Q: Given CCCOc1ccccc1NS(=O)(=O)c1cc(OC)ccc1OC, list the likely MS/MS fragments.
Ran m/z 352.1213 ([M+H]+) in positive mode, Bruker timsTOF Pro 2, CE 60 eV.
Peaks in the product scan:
low [0-5%]: 77.0393, 95.0501, 123.0450
mid [5-30%]: 80.0499, 108.0448
high [30-100%]: 109.0533
